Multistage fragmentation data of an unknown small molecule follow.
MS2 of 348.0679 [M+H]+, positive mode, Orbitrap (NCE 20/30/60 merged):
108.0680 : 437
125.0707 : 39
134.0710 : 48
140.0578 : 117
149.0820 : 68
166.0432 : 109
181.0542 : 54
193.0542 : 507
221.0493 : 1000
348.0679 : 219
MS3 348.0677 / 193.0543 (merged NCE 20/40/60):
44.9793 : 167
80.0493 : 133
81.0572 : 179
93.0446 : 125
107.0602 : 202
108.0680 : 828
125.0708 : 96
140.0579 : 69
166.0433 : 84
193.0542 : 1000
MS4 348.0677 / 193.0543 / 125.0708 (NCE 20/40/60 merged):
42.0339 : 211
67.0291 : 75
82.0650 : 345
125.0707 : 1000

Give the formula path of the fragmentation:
C15H15ClN5OS+, minus C7H6ClNO gives C8H9N4S+
{"formula": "C15H14ClN5OS", "smiles": "Cc1cc(C)n2nc(SCC(=O)Nc3ccc(Cl)cc3)nc2n1"}
